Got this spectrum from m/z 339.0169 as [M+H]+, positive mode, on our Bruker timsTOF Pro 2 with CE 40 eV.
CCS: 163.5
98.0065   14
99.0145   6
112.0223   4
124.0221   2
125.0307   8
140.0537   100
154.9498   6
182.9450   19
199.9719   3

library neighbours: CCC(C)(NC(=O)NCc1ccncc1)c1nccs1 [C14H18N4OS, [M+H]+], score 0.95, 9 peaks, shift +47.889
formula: C14H15BrN2OS
fragments: 199.9719 C7H7BrNO+; 182.9450 C7H4BrO+; 154.9498 C6H4Br+; 140.0537 C7H10NS+; 125.0307 C6H7NS+; 112.0223 C5H6NS+
groups: amide; benzene ring; thiazole; aryl bromide
smiles: CCC(C)(NC(=O)c1ccccc1Br)c1nccs1
